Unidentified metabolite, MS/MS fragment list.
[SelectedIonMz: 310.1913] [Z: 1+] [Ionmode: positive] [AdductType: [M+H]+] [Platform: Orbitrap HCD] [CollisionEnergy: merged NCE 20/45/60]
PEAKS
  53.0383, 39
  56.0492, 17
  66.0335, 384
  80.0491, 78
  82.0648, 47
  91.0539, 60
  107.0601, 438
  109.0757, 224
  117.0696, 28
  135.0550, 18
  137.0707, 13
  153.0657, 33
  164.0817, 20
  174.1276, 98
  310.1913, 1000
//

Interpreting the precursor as [M+H]+ gives M = 310.1913 - 1.0073, i.e. 309.1840 Da.
How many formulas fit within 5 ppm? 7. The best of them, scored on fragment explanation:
C19H23N3O -0.3 ppm, 98%
C9H21F2N9O +1.0 ppm, 59%
C14H23F4N3 +3.9 ppm, 53%
C16H24FN3O2 -4.0 ppm, 100%
C12H20FN9 +4.7 ppm, 94%
Equal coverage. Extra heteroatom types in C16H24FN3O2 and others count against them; C19H23N3O stands (-0.3 ppm, RDBE 10).
Taking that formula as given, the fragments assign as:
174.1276 C12H16N+, loss of C7H8N2O
109.0757 C6H9N2+, loss of C13H15NO
107.0601 C6H7N2+, loss of C13H17NO
91.0539 C7H7+, loss of C12H17N3O; benzyl/tropylium
82.0648 C5H8N+, loss of C14H16N2O
80.0491 C5H6N+, loss of C14H18N2O
66.0335 C4H4N+, loss of C15H20N2O
Annotation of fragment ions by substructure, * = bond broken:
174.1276 *N1CCC(Cc2ccccc2)CC1
109.0757 *c1ncnc(C)c1C
107.0601 *c1ncnc(C)c1C
91.0539 *Cc1ccccc1
ID: Cc1ncnc(C(=O)N2CCC(Cc3ccccc3)CC2)c1C  FORMULA: C19H23N3O
